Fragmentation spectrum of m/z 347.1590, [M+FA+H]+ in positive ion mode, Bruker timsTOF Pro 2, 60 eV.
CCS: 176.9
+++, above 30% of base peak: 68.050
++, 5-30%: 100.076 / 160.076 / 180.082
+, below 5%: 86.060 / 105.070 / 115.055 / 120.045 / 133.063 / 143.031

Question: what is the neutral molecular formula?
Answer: C17H20N2O3
Question: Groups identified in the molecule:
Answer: carboxylic acid, amide, benzene ring, indole, piperidine
Question: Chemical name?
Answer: 3-[1-(1H-indole-4-carbonyl)piperidin-3-yl]propanoic acid
Question: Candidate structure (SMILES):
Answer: O=C(O)CCC1CCCN(C(=O)c2cccc3[nH]ccc23)C1
